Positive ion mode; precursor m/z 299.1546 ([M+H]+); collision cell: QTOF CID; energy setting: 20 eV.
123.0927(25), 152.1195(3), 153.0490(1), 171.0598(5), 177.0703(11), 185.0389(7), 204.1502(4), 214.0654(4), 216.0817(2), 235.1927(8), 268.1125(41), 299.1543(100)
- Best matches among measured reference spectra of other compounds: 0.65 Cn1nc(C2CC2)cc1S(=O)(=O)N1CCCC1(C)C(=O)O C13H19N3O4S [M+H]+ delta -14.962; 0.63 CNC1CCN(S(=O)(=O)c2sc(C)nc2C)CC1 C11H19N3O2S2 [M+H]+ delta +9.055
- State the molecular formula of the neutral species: C13H22N4O2S
- Structure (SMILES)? CNCC1CCCN1S(=O)(=O)c1cn2c(n1)CCCC2
